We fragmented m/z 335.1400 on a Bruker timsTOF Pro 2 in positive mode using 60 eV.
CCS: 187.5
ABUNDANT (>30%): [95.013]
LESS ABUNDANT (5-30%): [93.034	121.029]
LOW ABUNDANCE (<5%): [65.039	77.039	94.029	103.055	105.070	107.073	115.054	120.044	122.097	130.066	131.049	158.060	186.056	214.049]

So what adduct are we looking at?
[M+H]+
Formula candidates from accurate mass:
C20H18N2O3 (+2.9 ppm), C12H19F5N2O3 (+3.4 ppm), C12H25F2O6P (-8.9 ppm); 65 CHNOPSFCl formulas within 10 ppm
Deduce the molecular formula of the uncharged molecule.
C20H18N2O3
Which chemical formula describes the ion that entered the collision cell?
C20H19N2O3+
Peak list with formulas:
130.066 C9H8N+; 95.013 C5H3O2+; 94.029 C5H4NO+
Write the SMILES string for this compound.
Cc1ccc(C)c(NC(=O)c2ccc(NC(=O)c3ccco3)cc2)c1
